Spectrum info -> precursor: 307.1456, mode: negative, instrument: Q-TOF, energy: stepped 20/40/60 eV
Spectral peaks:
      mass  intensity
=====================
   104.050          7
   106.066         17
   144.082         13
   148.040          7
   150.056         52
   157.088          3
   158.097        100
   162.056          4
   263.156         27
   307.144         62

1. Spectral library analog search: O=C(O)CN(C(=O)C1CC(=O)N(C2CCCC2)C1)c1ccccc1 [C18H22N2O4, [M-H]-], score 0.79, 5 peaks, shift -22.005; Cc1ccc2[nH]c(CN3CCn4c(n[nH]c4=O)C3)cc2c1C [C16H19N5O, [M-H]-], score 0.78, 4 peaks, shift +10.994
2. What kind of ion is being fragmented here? [M-H]-
3. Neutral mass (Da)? 308.1525
4. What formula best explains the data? C19H20N2O2
5. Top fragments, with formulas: 263.156 C18H19N2-, 162.056 C9H8NO2-, 158.097 C11H12N-, 150.056 C8H8NO2-, 148.040 C8H6NO2-, 144.082 C10H10N-, 106.066 C7H8N-, 104.050 C7H6N-
6. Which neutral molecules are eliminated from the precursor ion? CO2 (carbon dioxide) to 263.156
7. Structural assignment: Cc1cc(C)c2cc(CNCc3ccc(C(=O)O)cc3)[nH]c2c1
8. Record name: 4-({[(4,6-dimethyl-1H-indol-2-yl)methyl]amino}methyl)benzoic acid
